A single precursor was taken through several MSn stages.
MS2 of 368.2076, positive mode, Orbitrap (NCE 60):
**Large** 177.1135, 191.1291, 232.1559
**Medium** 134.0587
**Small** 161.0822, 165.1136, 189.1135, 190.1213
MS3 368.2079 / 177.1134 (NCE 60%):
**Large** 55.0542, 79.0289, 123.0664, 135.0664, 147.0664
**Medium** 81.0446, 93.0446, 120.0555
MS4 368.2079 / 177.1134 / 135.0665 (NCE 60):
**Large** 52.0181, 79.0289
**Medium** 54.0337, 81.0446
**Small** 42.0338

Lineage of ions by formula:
C20H26N5O2+, minus C11H13NO2 gives C9H13N4+, minus C3H6 gives C6H7N4+
{"adduct": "[M+H]+", "formula": "C20H25N5O2", "name": "1-(4-{2-ETHYL-2H,3H-IMIDAZO[1,2-C]PYRIMIDIN-7-YL}PIPERAZIN-1-YL)-2-PHENOXYETHAN-1-ONE", "smiles": "CCC1CN2C=NC(N3CCN(C(=O)COc4ccccc4)CC3)=CC2=N1"}
